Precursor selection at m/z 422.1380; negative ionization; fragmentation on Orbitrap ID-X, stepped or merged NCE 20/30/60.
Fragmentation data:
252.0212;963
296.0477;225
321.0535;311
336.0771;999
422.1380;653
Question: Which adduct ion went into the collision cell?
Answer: [M-H]-
Question: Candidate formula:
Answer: C22H22ClN5O2
Question: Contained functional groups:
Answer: amide, methoxy, benzene ring, aryl chloride
Question: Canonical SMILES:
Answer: CCNC(=O)CC1N=C(c2ccc(Cl)cc2)c2cc(OC)ccc2-n2c(C)nnc21
